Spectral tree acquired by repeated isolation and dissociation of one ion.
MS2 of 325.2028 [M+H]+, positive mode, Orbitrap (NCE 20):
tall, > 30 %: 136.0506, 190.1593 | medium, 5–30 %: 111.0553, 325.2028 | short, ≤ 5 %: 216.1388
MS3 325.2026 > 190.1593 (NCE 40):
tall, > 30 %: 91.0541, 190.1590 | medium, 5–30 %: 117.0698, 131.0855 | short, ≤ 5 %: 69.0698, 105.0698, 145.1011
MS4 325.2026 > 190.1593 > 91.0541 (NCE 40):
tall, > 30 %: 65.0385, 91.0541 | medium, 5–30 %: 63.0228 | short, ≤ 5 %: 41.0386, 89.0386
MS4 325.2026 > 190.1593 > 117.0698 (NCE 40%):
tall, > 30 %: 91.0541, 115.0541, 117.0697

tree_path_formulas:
C19H25N4O+ -(C6H5N3O)-> C13H20N+ -(C6H13N)-> C7H7+
C19H25N4O+ -(C6H5N3O)-> C13H20N+ -(C4H11N)-> C9H9+
Q: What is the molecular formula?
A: C19H24N4O
Q: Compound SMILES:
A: Cc1nnccc1NC(=O)N1CCC(CCc2ccccc2)CC1
